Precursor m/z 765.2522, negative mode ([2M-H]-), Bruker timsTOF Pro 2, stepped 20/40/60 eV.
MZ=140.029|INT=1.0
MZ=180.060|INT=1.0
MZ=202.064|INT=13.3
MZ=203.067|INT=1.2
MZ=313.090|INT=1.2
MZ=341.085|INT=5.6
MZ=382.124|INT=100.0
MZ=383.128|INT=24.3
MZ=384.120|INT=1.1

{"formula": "C20H21N3O3S", "precursor_ion": "C40H41N6O6S2-", "smiles": "C=CCn1c(SCc2cc(=O)oc3cc(O)c(CC)cc23)nnc1C1CC1"}
